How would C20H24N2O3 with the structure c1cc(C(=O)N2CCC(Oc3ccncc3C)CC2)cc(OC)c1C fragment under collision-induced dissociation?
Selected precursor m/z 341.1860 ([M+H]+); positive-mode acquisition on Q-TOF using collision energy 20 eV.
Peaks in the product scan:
30-100%: 135.081 149.060 232.134
5-30%: 110.061 258.113 341.187
